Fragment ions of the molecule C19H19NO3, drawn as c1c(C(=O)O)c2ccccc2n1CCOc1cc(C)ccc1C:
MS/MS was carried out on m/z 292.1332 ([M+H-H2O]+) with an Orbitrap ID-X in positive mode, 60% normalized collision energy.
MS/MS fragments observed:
- tall, over 30%: 143.0364 [C9H5NO+]
- medium, 5 to 30%: 105.0695 [C8H9+], 115.0414 [C8H5N+]
- short, up to 5%: 79.0539 [C6H7+], 133.0521 [C8H7NO+]
